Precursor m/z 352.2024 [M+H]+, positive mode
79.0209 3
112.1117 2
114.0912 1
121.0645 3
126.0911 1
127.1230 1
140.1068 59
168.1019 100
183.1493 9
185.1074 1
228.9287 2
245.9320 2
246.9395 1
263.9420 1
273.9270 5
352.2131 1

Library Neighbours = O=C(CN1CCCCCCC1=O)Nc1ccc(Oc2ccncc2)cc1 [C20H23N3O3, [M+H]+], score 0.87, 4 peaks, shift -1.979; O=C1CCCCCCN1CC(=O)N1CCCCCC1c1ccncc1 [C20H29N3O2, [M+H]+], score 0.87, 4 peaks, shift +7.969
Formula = C21H25N3O2
Groups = amide; lactam; benzene ring; pyridine
Smiles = O=C(CN1CCCCCCC1=O)NC(c1ccccc1)c1ccccn1
Instrument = Orbitrap ID-X
Collision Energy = 30% (normalized)
